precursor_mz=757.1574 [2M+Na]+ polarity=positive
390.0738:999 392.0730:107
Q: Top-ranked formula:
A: C15H17N3O6S
Q: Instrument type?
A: Bruker timsTOF Pro 2
Q: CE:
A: 60 eV
Q: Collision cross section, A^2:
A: 263.9
